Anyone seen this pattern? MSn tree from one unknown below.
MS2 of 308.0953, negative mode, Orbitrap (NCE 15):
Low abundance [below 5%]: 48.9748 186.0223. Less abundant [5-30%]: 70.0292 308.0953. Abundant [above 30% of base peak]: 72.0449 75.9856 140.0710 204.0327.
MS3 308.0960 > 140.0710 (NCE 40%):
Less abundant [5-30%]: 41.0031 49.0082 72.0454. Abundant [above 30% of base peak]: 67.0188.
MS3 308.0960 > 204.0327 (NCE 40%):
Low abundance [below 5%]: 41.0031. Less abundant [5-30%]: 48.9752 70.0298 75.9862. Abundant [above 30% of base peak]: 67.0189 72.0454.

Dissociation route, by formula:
C15H18NO4S- -(C8H8O2S)-> C7H10NO2-
C15H18NO4S- -(C8H8)-> C7H10NO4S-
Precursor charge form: [M-H]-. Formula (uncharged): C15H19NO4S. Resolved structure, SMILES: CC(O)(CNS(=O)(=O)CCc1ccccc1)c1ccco1.
